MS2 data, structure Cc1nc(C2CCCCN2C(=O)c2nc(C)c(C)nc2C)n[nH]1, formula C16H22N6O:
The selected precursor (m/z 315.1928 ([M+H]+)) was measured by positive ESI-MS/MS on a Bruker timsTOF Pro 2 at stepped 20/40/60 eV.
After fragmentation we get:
80.0497 41 = C5H6N+, 84.0810 17 = C5H10N+, 121.0762 97 = C7H9N2+, 149.0713 19 = C8H9N2O+, 150.1030 23 = C8H12N3+, 165.1138 3 = C8H13N4+, 232.1196 4, 232.1448 21 = C13H18N3O+, 246.1350 2, 297.1829 6 = C16H21N6+, 315.1936 100 = C16H23N6O+
